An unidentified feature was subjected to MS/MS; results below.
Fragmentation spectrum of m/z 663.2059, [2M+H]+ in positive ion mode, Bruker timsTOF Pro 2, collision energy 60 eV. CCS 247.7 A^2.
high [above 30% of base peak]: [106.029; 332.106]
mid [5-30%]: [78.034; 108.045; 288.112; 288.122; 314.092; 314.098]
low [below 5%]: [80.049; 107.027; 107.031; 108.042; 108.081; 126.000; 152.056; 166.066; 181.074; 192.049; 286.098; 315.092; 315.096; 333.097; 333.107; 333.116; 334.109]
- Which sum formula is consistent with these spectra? C16H17N3O3S
- Top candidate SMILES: Cc1nc(C2CCN(C(=O)c3cccnc3)CC2)sc1C(=O)O
